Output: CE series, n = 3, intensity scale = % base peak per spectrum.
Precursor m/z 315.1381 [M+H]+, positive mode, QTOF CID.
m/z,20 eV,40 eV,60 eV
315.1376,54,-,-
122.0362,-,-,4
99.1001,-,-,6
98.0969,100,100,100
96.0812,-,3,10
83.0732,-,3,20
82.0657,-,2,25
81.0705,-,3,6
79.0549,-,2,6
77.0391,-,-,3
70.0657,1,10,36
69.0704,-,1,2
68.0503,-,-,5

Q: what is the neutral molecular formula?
C14H22N2O4S
Candidate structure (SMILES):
COc1cc(OC)cc(S(=O)(=O)NC2CCCNC2C)c1
